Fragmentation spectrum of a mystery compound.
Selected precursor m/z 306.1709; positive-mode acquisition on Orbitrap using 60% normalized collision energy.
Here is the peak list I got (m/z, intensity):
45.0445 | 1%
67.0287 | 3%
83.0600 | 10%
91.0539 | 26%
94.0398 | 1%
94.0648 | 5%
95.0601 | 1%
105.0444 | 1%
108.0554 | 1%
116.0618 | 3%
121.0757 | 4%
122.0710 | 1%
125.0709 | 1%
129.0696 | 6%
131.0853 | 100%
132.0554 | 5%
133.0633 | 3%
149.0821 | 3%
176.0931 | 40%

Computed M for [M+H]+: 306.1709 - 1.0073 = 305.1636
Against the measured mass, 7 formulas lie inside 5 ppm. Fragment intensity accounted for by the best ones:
C10H23N7O2S +0.8 ppm, 26%
C18H19N5 -1.4 ppm, 99%
C17H23NO4 +3.0 ppm, 65%
C15H25F2NOS +3.7 ppm, 14%
For C18H19N5, m/z 176.0931 corresponds to C8H10N5+; C17H23NO4 offers no such fragment.
C18H19N5 is favoured by the fragmentation data (-1.4 ppm; RDBE 12).
Here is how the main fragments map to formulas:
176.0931 C8H10N5+, loss of C10H10
131.0853 C10H11+, loss of C8H9N5
129.0696 C10H9+, loss of C8H11N5
91.0539 C7H7+, loss of C11H13N5; benzyl/tropylium
83.0600 C4H7N2+, loss of C14H13N3
Putative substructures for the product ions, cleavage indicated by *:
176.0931 *Nc1cc(-n2cc(C)cn2)ncn1
131.0853 *C1CCCc2ccccc21
129.0696 *C1CCCc2ccccc21
91.0539 *Cc1ccccc1*
Result: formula C18H19N5, SMILES Cc1cnn(-c2cc(NC3CCCc4ccccc43)ncn2)c1
